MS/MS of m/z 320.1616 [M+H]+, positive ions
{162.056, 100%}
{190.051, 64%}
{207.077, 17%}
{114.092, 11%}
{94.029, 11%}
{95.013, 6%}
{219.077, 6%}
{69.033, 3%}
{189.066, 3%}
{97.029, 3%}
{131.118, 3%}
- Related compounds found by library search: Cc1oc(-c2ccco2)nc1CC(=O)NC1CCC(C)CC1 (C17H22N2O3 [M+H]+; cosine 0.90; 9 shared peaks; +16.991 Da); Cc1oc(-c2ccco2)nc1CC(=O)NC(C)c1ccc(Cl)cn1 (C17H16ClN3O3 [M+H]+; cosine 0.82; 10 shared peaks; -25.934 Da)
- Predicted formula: C16H21N3O4
- Assigned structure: CCCNC(=O)CCNC(=O)Cc1nc(-c2ccco2)oc1C
- Instrument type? Bruker timsTOF Pro 2
- CE: 40 eV
- Collision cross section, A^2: 173.3
